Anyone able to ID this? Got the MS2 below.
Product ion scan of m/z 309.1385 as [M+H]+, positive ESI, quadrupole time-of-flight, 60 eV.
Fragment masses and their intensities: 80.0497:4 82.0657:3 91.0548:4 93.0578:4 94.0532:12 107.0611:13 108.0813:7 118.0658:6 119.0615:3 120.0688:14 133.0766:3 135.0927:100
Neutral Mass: 308.1307
Fragments: 135.0927 C8H11N2+, 133.0766 C8H9N2+, 120.0688 C7H8N2+, 118.0658 C8H8N+, 107.0611 C6H7N2+, 94.0532 C5H6N2+, 93.0578 C6H7N+, 80.0497 C5H6N+
Formula: C14H20N4O2S
Smiles: CN(Cc1cn2c(n1)CCCC2)S(=O)(=O)CC1(C#N)CC1
